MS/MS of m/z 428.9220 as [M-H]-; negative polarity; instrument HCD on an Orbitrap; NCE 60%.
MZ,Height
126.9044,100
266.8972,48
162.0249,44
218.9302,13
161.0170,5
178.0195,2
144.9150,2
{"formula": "C14H11IN2O2S2", "fragments": "266.8972 C6H4IO2S-, 162.0249 C8H6N2S-, 161.0170 C8H5N2S-, 126.9044 I-", "smiles": "c1ccc(C)c2nc(NS(=O)(=O)c3ccc(I)cc3)sc12"}
